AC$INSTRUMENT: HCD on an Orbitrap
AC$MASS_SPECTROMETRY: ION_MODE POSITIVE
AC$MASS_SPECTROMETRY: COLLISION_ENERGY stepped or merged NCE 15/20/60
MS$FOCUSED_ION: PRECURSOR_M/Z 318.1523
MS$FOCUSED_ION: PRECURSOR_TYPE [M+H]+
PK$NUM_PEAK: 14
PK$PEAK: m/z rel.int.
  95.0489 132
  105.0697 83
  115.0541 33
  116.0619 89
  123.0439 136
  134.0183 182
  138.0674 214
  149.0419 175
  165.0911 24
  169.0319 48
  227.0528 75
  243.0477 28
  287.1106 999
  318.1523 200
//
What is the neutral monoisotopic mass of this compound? 317.1449
What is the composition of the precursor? C18H24NO2S+
Which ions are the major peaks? 287.1106 C17H19O2S+; 149.0419 C9H9S+; 138.0674 C8H10O2+; 123.0439 C7H7O2+; 95.0489 C6H7O+
m/z 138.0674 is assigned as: C8H10O2+
So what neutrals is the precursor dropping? CH5N (methylamine) to 287.1106
Predicted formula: C18H23NO2S
RDBE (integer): 8
Functional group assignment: methoxy; secondary amine; benzene ring
Compound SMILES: c1(Sc2ccccc2CC(C)NC)ccc(OC)c(OC)c1
Proposed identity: N-(2-{2-[(3,4-dimethoxyphenyl)sulfanyl]phenyl}-1-methylethyl)-N-methylamine
